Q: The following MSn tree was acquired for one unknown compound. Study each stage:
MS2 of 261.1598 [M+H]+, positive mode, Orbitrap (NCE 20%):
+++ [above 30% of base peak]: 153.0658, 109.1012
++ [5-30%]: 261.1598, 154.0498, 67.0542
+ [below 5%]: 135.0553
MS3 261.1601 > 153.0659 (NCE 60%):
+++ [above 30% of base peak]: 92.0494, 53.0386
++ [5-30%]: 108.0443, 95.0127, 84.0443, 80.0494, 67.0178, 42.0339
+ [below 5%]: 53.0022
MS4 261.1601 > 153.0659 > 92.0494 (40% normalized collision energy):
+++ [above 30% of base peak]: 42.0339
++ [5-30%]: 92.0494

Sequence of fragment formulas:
C15H21N2O2+ -(C8H12)-> C7H9N2O2+ -(CH3NO2)-> C6H6N+
- Best-fit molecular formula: C15H20N2O2
- Predicted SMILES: Cn1ccc(=O)c(C(=O)NC2CCCC3(CC3)C2)c1
